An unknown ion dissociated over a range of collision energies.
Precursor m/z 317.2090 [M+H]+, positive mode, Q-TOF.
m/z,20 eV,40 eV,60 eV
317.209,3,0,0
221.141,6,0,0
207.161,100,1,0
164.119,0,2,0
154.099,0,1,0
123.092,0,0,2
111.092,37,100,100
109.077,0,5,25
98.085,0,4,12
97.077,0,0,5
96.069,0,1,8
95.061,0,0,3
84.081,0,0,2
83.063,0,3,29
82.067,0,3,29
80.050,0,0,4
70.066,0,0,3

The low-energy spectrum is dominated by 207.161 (C11H19N4+), the high-energy spectrum by 111.092 (C6H11N2+).
fragments	207.161 C11H19N4+, 111.092 C6H11N2+, 109.077 C6H9N2+, 98.085 C5H10N2+, 82.067 C5H8N+
formula	C16H24N6O
smiles	CN1CCN(CCc2ccnn2C)CC1c1nc(C2CC2)no1
